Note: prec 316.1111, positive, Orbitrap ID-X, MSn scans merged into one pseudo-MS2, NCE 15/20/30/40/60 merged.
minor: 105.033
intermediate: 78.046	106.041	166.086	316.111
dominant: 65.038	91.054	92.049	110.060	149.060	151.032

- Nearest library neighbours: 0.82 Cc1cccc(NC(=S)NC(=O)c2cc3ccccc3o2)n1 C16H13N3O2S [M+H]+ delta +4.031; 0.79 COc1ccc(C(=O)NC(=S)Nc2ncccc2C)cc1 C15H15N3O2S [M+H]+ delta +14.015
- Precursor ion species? [M+H]+
- Elemental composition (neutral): C16H17N3O2S
- What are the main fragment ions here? 151.032 C7H7N2S+; 149.060 C9H9O2+; 92.049 C6H6N+
- Translate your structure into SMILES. COc1c(C)cccc1C(=O)NC(=S)Nc1cccc(C)n1
